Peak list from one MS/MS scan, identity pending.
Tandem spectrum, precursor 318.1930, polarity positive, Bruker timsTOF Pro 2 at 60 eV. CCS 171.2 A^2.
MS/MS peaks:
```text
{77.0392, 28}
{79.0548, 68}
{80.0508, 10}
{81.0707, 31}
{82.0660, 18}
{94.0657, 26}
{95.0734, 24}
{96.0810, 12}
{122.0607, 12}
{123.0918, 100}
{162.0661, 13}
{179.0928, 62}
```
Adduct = [M+H]+
Formula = C16H23N5O2
Smiles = CNC(=O)c1nc(C2CCN(C(=O)C3CC3C3CC3)CC2)n[nH]1
